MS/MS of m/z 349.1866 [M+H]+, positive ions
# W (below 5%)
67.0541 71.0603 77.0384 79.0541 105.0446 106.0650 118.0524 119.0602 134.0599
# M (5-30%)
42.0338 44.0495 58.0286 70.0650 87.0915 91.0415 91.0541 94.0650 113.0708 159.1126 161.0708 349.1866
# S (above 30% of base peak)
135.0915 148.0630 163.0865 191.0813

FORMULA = C17H24N4O4
PRECURSOR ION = C17H25N4O4+
SMILES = CCOC(=O)N1CCN(C(=O)C2CCc3nn(C)c(=O)cc3C2)CC1
INSTRUMENT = Orbitrap ID-X, MSn scans merged into one pseudo-MS2
COLLISION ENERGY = stepped or merged NCE 20/40/45/60
